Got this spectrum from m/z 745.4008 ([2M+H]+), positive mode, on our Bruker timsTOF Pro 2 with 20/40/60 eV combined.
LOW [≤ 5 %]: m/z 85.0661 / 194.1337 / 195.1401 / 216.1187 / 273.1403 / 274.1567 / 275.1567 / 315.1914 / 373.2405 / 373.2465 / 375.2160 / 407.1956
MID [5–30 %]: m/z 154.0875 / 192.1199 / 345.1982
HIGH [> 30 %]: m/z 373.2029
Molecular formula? C20H25FN4O2
Translate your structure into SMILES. CC1(Cn2cc(C(=O)N3CCC(Cc4ccc(F)cc4)CC3)nn2)COC1
